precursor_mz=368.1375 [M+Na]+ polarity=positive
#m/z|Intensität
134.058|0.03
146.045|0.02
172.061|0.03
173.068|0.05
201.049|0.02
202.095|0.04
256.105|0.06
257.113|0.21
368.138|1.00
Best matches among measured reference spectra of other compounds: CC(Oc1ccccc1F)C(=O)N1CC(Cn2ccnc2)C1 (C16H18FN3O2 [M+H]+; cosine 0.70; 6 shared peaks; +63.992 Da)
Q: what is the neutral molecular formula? C18H20FN3O3
Note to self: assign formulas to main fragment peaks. 256.105 C12H15N3NaO2+, 202.095 C9H13N3NaO+, 173.068 C8H10N2NaO+
Putative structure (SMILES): Cc1ccc(=O)n(CC2CN(C(=O)C(C)Oc3ccccc3F)C2)n1
MS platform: Orbitrap ID-X, MSn scans merged into one pseudo-MS2
Energy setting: stepped or merged NCE 20/30/40/60
